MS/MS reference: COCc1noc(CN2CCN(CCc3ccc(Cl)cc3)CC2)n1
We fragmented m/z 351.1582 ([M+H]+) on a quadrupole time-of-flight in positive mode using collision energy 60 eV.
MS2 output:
70.066 | 10 (C4H8N+); 77.039 | 12 (C6H5+); 83.061 | 4 (C4H7N2+); 97.076 | 11 (C5H9N2+); 98.084 | 16 (C5H10N2+); 103.055 | 73 (C8H7+); 111.092 | 4 (C6H11N2+); 112.100 | 5 (C6H12N2+); 115.055 | 4 (C9H7+); 116.062 | 3 (C9H8+); 125.016 | 8 (C7H6Cl+); 128.062 | 3 (C10H8+); 130.066 | 5 (C9H8N+); 139.031 | 100 (C8H8Cl+); 144.081 | 5 (C10H10N+); 194.074 | 5 (C11H13ClN+)
